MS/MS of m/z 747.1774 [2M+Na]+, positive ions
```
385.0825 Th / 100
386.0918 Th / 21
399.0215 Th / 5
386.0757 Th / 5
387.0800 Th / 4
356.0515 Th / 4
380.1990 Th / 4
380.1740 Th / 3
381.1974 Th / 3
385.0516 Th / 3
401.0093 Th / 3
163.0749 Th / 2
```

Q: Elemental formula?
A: C17H18N2O5S
Q: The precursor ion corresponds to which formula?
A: C34H36N4NaO10S2+
Q: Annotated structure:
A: COC(=O)c1sccc1NC(=O)C1CCN(C(=O)c2ccco2)CC1
Q: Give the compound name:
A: methyl 3-[1-(furan-2-carbonyl)piperidine-4-amido]thiophene-2-carboxylate
Q: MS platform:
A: Bruker timsTOF Pro 2
Q: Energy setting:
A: 60 eV
Q: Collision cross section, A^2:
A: 257.6
